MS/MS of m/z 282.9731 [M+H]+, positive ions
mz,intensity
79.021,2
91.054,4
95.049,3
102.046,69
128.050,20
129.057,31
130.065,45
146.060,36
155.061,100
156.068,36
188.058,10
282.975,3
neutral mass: 281.9654
formula: C10H7IN2
fragments: 156.068 C10H8N2+; 155.061 C10H7N2+
class: Organoheterocyclic compounds > Diazines > Pyrimidines and pyrimidine derivatives
name: 4-iodo-6-phenylpyrimidine
smiles: c1c(I)ncnc1-c1ccccc1
instrument: Orbitrap ID-X
collision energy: NCE 60
